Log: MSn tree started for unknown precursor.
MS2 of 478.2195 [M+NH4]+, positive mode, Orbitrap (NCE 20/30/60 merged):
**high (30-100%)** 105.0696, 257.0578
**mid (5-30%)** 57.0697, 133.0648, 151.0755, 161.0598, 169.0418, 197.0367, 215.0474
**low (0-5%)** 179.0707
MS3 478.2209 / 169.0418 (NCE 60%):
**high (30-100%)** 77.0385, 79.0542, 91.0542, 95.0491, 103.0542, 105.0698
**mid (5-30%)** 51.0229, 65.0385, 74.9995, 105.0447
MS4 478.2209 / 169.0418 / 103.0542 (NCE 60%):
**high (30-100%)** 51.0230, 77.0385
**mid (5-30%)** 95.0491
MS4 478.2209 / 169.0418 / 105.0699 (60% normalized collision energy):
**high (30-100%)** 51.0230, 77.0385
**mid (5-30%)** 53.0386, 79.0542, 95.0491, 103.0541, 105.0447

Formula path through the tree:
C22H37ClNO8+, minus C13H27NO7 gives C9H10ClO+, minus CH3ClO gives C8H7+
C22H37ClNO8+, minus C13H27NO7 gives C9H10ClO+, minus CHClO gives C8H9+
Question: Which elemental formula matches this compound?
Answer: C22H33ClO8
Question: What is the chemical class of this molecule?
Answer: Prenol lipids / Monoterpenoids
Question: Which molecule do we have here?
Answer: Chlorovaltrate K
Question: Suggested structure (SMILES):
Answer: CC(=O)OC1CC2C(COC(=O)CC(C)C)=COC(OC(=O)CC(C)C)C2C1(O)CCl
